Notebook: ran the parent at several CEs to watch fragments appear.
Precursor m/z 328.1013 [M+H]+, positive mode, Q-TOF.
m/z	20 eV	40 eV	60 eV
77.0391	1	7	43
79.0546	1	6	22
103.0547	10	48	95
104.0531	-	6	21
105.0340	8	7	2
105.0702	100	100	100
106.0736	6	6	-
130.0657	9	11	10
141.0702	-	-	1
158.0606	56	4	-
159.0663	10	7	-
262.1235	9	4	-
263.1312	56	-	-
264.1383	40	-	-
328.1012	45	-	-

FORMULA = C18H17NO3S
SMILES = Cc1cccc(CS(=O)(=O)Cc2coc(-c3ccccc3)n2)c1
NAME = 4-{[(3-methylphenyl)methanesulfonyl]methyl}-2-phenyl-1,3-oxazole
